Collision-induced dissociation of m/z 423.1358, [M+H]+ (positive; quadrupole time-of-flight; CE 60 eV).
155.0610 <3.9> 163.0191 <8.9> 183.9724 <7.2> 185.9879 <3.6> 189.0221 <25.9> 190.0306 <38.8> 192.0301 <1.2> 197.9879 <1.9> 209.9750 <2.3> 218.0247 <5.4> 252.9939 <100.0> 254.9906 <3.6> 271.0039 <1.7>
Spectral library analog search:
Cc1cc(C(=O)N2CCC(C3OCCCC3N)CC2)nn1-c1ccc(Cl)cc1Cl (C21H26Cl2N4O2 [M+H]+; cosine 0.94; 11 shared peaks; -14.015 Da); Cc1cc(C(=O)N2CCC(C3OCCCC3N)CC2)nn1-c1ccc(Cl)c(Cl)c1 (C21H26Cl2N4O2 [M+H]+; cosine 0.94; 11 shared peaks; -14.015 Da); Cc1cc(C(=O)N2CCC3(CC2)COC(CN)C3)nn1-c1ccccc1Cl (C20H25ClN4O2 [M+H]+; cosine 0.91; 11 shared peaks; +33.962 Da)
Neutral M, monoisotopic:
422.1276
What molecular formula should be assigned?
C20H24Cl2N4O2
Q: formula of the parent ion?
C20H25Cl2N4O2+
Fragment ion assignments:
252.9939 C11H7Cl2N2O+, 189.0221 C10H6ClN2+, 155.0610 C10H7N2+
Annotation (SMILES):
Cc1cc(C(=O)N2CCC3(CC2)COC(CN)C3)nn1-c1ccc(Cl)cc1Cl
